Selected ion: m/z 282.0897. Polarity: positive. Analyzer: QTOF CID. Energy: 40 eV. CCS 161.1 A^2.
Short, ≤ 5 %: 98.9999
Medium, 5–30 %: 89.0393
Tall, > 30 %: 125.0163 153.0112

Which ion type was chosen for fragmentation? [M+H]+
Mass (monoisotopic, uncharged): 281.0819
Formulas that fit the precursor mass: C14H16ClNO3 (+2.0 ppm), C11H17ClFNO4 (-2.1 ppm), C12H18ClF2NS (+2.7 ppm), C10H17F2N3S2 (-2.7 ppm), C12H12F5NO (-5.3 ppm); 33 CHNOPSFCl formulas within 10 ppm
Which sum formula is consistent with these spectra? C14H16ClNO3
Major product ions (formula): 153.0112 C8H6ClO+, 125.0163 C7H6Cl+, 89.0393 C7H5+
What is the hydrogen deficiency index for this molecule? 7
List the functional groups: carboxylic acid; amide; benzene ring; pyrrolidine; aryl chloride
Compound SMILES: Cc1cc(Cl)ccc1C(=O)N1CCCC1CC(=O)O
